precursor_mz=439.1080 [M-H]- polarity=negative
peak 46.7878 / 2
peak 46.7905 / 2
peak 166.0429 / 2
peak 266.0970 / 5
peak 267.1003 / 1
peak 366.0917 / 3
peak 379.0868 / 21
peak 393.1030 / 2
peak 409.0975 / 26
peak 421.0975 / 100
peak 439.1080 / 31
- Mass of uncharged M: 440.1164
- What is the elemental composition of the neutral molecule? C21H18ClFN6O2
- What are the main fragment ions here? 421.0975 C21H15ClFN6O-; 409.0975 C20H15ClFN6O-; 379.0868 C19H13ClFN6-
- What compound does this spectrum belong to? Ravoxertinib
- Please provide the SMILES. Cn1nccc1Nc1nccc(-c2ccn(C(CO)c3ccc(Cl)c(F)c3)c(=O)c2)n1
- Instrument: Orbitrap ID-X
- Energy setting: NCE 30
